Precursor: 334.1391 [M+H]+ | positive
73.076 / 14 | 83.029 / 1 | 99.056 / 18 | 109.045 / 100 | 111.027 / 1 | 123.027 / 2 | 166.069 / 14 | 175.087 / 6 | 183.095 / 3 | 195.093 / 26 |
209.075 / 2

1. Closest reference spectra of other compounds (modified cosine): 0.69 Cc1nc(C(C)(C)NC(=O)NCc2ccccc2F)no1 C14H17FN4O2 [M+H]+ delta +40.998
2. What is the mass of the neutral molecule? 333.1311
3. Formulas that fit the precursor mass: C19H24ClNS (+0.1 ppm), C17H20FN3OS (+2.1 ppm), C8H21ClFN7O4 (-2.8 ppm), C11H20ClF4N5 (-7.5 ppm), C17H17F2N3O2 (+8.8 ppm); 51 CHNOPSFCl formulas within 10 ppm
4. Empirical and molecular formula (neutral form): C17H20FN3OS
5. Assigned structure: O=C(NCCN1CCc2sccc2C1)NCc1ccc(F)cc1
6. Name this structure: 1-[(4-fluorophenyl)methyl]-3-(2-{4H,5H,6H,7H-thieno[3,2-c]pyridin-5-yl}ethyl)urea
7. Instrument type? Bruker timsTOF Pro 2
8. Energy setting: 40 eV
9. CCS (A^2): 179.1
